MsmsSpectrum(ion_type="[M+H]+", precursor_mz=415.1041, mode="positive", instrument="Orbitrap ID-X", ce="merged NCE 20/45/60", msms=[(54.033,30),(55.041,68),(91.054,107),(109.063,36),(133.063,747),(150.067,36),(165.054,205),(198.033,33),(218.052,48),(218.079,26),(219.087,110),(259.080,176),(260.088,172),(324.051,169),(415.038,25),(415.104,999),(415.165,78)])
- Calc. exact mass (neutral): 414.0962
- What's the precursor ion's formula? C20H17F2N4O2S+
- Which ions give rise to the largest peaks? 198.033 C7H8N3O2S+, 133.063 C7H7N3+, 91.054 C7H7+
- Formula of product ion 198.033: C7H8N3O2S+
- If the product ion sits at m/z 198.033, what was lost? C13H9F2N
- Informative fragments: 91.054 = benzyl/tropylium
- Composition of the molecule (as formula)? C20H16F2N4O2S
- rdbe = 14
- Which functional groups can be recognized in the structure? aniline nitrogen; sulfonamide; benzene ring; pyridine; aryl fluoride
- Structure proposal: Cc1nnc2ccc(S(=O)(=O)N(Cc3ccccc3)c3cc(F)cc(F)c3)cn12
